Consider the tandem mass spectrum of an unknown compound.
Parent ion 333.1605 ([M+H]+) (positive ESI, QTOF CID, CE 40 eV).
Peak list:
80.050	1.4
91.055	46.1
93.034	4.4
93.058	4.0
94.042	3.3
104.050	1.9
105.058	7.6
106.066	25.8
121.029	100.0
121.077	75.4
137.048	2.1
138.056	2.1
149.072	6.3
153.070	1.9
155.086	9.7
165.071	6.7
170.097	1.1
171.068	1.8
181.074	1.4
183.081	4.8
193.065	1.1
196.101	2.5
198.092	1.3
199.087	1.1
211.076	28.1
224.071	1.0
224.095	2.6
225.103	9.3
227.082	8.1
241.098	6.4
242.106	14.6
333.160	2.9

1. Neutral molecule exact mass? 332.1525
2. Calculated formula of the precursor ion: C21H21N2O2+
3. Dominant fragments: 121.077 C7H9N2+, 121.029 C7H5O2+, 91.055 C7H7+
4. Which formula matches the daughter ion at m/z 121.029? C7H5O2+
5. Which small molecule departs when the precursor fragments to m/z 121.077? C14H12O2
6. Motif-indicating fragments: 91.055 = benzyl/tropylium
7. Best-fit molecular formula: C21H20N2O2
8. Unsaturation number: 13
9. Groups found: amide; benzene ring; pyridine
10. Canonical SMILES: CC(NC(=O)c1cccc(OCc2ccccc2)c1)c1cccnc1
11. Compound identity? 3-(benzyloxy)-N-[1-(pyridin-3-yl)ethyl]benzamide
